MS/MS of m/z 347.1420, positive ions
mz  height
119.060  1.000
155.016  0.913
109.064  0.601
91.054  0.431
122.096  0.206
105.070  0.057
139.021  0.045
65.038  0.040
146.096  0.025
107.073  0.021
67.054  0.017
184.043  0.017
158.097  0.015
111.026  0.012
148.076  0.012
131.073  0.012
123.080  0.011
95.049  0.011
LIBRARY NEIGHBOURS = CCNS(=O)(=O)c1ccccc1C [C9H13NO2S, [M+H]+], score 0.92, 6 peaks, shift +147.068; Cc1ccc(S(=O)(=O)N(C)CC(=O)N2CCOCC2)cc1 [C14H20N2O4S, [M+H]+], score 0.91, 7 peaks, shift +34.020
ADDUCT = [M+H]+
FORMULA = C18H22N2O3S
SMILES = Cc1ccc(S(=O)(=O)NCCC(=O)Nc2c(C)cccc2C)cc1
INSTRUMENT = Orbitrap ID-X
COLLISION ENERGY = NCE 60%
